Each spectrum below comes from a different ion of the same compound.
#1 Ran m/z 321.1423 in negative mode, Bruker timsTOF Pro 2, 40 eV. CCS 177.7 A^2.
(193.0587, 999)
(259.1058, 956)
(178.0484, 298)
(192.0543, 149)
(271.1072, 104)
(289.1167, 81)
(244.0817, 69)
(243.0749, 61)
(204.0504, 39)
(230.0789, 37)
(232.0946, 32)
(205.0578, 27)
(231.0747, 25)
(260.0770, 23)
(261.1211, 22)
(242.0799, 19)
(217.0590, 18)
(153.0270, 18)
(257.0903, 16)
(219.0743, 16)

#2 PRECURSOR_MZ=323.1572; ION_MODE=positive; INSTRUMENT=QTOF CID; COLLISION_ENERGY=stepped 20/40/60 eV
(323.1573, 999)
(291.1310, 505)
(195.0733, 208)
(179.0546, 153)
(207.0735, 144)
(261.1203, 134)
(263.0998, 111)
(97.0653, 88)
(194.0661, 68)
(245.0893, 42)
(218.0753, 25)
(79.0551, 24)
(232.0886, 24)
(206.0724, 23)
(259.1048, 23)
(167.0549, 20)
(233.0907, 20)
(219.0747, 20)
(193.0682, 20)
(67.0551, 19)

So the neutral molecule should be 322.1496 from 321.1423 as [M-H]-; 322.1499 from 323.1572 as [M+H]+.
Question: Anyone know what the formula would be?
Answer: C17H20F2N2O2
Question: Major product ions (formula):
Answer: from the [M+H]+ precursor, 291.1310 C16H17F2N2O+; 261.1203 C15H15F2N2+; 207.0735 C11H9F2N2+; 195.0733 C10H9F2N2+; 179.0546 C10H7F2N+
Question: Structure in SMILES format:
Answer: COC1(CNc2cc(C)nc3c(F)c(F)ccc23)CCOCC1
